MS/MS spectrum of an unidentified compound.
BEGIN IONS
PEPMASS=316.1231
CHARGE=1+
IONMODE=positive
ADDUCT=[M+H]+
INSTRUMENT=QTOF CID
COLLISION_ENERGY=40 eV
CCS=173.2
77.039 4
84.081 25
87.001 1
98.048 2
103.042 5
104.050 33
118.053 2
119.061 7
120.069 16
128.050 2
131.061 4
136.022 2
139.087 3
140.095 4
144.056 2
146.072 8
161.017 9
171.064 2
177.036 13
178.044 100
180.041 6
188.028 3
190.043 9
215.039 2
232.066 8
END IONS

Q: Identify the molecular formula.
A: C15H17N5OS
Q: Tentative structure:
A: c1(CSc2nnc(-c3ccccc3)[nH]2)noc(CC(C)C)n1
